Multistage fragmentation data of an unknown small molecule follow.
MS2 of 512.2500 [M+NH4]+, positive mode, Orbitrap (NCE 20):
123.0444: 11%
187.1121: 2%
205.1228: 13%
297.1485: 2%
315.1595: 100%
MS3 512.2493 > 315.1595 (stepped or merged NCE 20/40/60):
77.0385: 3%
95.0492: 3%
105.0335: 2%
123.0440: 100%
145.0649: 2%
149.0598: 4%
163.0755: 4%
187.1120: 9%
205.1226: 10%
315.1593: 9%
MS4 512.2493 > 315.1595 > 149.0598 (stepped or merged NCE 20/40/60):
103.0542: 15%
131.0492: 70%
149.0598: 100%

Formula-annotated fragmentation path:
C25H38NO10+ -(C6H15NO6)-> C19H23O4+ -(C10H14O2)-> C9H9O2+
FORMULA	C25H34O10
NAME	Rubranoside A
SMILES	OCC1OC(OC(CCCCc2ccc(O)c(O)c2)CCc2ccc(O)c(O)c2)C(O)C(O)C1O
MAIN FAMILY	Betulaceae
